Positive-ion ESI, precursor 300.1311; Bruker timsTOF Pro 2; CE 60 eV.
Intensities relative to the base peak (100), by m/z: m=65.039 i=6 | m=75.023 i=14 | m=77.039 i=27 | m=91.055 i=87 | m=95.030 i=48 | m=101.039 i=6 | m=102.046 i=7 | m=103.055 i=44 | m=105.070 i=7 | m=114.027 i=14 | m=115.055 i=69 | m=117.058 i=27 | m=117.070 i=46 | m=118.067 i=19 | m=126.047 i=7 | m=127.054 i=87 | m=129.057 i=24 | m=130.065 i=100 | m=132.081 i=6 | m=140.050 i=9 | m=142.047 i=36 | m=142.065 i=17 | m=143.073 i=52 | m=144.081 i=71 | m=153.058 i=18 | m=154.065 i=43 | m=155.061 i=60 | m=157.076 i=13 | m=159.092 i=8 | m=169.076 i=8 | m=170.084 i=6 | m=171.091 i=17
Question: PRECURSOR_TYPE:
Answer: [M+H]+
Question: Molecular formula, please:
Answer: C17H15F2N3
Question: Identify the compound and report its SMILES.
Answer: Cc1cccc(-c2[nH]ncc2CNc2ccc(F)cc2F)c1
